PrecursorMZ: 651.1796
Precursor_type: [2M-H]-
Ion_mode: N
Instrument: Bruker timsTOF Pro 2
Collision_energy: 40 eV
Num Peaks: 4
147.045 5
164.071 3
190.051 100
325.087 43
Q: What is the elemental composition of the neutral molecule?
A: C14H18N2O5S
Q: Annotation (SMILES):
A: O=C(O)C(Cc1ccccc1)NC(=O)N1CCS(=O)(=O)CC1
